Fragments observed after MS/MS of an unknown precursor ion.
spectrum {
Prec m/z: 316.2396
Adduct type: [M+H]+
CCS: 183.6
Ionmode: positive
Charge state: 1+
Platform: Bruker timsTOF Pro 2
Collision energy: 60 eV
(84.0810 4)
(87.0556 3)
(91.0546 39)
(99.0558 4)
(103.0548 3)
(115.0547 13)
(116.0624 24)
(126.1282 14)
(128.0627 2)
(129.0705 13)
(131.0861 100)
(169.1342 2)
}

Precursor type [M+H]+; M(neutral) = 316.2396 - 1.0073 = 315.2323 Da.
Candidates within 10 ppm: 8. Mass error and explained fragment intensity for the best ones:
C16H30FN3O2 +0.4 ppm, 24%
C19H29N3O +4.0 ppm, 100%
C12H26FN9 +8.9 ppm, 38%
On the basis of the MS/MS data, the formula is C19H29N3O (+4.0 ppm; 7 rings and double bonds).
Key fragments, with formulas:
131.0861 C10H11+, loss of C9H19N3O
129.0705 C10H9+, loss of C9H21N3O
126.1282 C8H16N+, loss of C11H14N2O
116.0624 C9H8+, loss of C10H22N3O
91.0546 C7H7+, loss of C12H23N3O; benzyl/tropylium
Answer: C19H29N3O, CC1CCN(CCNC(=O)NCc2ccc3c(c2)CCC3)CC1
